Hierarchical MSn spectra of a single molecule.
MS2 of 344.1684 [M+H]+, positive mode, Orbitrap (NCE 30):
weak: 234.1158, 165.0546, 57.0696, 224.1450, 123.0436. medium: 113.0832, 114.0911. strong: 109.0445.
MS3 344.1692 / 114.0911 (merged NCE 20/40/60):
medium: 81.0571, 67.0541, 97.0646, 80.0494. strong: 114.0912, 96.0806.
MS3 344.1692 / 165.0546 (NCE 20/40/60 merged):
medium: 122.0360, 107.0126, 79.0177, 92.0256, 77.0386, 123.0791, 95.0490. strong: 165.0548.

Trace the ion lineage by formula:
C17H27FNO3S+, minus C11H15FO2S gives C6H12NO+
- Proposed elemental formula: C17H26FNO3S
- Annotation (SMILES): CCCCS(=O)(=O)N1CCC(COCc2ccc(F)cc2)CC1
